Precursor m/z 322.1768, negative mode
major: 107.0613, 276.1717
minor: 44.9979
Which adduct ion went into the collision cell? [M+HCOO]-
Exact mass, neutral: 277.1790
Formulas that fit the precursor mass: C10H24ClN7 (+1.5 ppm), C15H23N3O2 (-1.6 ppm), C8H20FN9O (+4.0 ppm), C8H23N9S (-4.0 ppm)
Provide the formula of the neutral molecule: C15H23N3O2
Fragment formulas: 276.1717 C15H22N3O2-; 107.0613 C6H7N2-
Deduced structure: Cc1cc(NC(=O)NC2CC(C)(C)OC2(C)C)ccn1
Instrument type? Orbitrap ID-X
CE: NCE 20%
